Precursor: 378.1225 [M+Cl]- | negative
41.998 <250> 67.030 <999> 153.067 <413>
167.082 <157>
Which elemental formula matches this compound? C18H21N3O4
Main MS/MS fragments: 167.082 C8H11N2O2-; 153.067 C7H9N2O2-; 67.030 C3H3N2-; 41.998 CNO-
What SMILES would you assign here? O=C(CN1C(=O)NC2(CCCC2)C1=O)NC1c2ccccc2CC1O
Instrument: Orbitrap ID-X
Which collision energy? NCE 60%
